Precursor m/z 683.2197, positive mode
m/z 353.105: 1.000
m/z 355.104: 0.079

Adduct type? [2M+Na]+
Determine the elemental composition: C16H18N4O2S
Which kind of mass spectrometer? Bruker timsTOF Pro 2
Collision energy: 20 eV
Collision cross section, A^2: 256.7
